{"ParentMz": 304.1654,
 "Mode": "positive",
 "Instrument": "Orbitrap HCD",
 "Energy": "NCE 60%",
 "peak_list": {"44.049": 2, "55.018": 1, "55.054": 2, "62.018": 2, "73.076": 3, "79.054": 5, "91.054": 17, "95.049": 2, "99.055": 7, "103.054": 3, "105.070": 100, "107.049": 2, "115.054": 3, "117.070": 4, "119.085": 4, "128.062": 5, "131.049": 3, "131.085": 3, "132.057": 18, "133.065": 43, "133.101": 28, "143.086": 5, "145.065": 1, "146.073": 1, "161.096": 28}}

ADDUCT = [M+H]+
NEUTRAL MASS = 303.1583
FORMULA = C16H21N3O3
FRAGMENTS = 161.096 C11H13O+; 133.101 C10H13+; 133.065 C9H9O+; 132.057 C9H8O+; 105.070 C8H9+
DIAGNOSTIC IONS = 91.054 = benzyl/tropylium
SMILES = CCc1cccc2c1OCCC2NC(=O)N1CCNC(=O)C1
